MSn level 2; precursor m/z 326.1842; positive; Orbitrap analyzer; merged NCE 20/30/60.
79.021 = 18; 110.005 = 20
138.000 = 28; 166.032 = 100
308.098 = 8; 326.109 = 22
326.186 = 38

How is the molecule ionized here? [M+Na]+. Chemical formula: C17H25N3O2.
